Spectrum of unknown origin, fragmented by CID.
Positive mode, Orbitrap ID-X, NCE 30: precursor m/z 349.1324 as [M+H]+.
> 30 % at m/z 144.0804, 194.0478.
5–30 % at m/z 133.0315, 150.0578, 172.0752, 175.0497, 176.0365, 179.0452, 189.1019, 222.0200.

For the [M+H]+ case the neutral comes to 349.1324 - 1.0073 = 348.1251 Da.
43 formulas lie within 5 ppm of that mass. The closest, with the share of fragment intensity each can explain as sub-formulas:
C16H20N4O3S -1.4 ppm, 97%
C10H21N8O2PS +1.6 ppm, 100%
C8H22ClFN8O2S -2.2 ppm, 97%
Coverage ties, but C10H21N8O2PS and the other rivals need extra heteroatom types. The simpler C16H20N4O3S is right (-1.4 ppm; RDBE 9).
Peak-by-peak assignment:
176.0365 C6H10NO3S+, loss of C10H11N3
150.0578 C5H12NO2S+, loss of C11H9N3O
133.0315 C5H9O2S+, loss of C11H12N4O
Fragment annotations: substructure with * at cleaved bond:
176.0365 *C(=O)N1CCC(S(C)(=O)=O)C1
150.0578 *N1CCC(S(C)(=O)=O)C1
133.0315 *CCC(C*)S(C)(=O)=O
Assigned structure Cc1c(CC(=O)N2CCC(S(C)(=O)=O)C2)nnn1-c1ccccc1; molecular formula C16H20N4O3S.
